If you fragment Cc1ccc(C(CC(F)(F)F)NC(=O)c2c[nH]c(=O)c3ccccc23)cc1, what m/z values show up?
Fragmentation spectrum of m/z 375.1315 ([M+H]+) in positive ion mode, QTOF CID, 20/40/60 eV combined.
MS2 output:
strong (>30%): 123.061 128.050 [C9H6N+] 172.040 [C10H6NO2+] 187.073 [C10H10F3+] 189.066 [C10H9N2O2+] 375.132 [C20H18F3N2O2+]
medium (5-30%): 89.038 [C7H5+] 103.054 [C8H7+] 144.045 [C9H6NO+] 146.060 [C9H8NO+] 147.061 [C10H8F+]
weak (<5%): 171.056 [C10H7N2O+]
